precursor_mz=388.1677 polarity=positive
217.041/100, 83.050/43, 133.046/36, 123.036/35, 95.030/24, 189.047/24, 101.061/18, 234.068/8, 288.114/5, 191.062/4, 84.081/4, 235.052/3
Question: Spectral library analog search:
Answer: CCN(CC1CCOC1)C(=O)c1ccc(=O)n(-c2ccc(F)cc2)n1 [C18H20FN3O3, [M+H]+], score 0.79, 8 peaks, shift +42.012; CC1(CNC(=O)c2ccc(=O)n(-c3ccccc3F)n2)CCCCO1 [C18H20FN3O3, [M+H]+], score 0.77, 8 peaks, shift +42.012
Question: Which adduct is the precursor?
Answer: [M+H]+
Question: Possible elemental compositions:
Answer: C20H22FN3O4 (+2.6 ppm), C10H20F3N9O4 (+3.6 ppm), C14H27F2N3O5S (-9.1 ppm); 99 CHNOPSFCl formulas within 10 ppm
Question: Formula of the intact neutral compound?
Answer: C20H22FN3O4
Question: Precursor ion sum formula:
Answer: C20H23FN3O4+
Question: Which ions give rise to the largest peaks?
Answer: 217.041 C11H6FN2O2+, 95.030 C6H4F+, 83.050 C5H7O+
Question: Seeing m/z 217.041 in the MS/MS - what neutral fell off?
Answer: C9H17NO2
Question: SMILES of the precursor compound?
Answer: CCC1CN(C(=O)c2ccc(=O)n(-c3ccc(F)cc3)n2)CC2(CCOC2)O1
Question: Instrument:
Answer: Bruker timsTOF Pro 2
Question: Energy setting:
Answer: 40 eV
Question: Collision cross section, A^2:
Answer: 191.9
